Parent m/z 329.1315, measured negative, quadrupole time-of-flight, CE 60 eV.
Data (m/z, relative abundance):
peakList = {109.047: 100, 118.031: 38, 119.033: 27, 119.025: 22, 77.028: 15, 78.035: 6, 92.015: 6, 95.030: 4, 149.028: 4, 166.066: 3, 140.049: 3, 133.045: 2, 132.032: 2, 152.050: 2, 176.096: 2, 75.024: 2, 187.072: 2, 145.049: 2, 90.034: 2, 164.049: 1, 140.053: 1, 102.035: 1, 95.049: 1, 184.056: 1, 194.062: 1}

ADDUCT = [M-H]-
FORMULA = C18H19FN2O3
GROUPS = carboxylic acid, amide, benzene ring, pyridine, aryl fluoride
SMILES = CC(C)CN(Cc1ccccc1F)C(=O)c1cc(C(=O)O)ccn1
